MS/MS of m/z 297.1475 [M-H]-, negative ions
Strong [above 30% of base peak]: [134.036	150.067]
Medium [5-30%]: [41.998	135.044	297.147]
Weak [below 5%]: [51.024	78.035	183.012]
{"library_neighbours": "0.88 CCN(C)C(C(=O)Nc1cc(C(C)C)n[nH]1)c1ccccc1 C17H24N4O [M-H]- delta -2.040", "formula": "C15H18N6O", "smiles": "C(C)(C)c1cc(NC(=O)c2cnc3c(c2)c(C)nn3C)n[nH]1", "instrument": "Orbitrap ID-X, MSn scans merged into one pseudo-MS2", "collision_energy": "NCE 20/40/45/60 merged"}
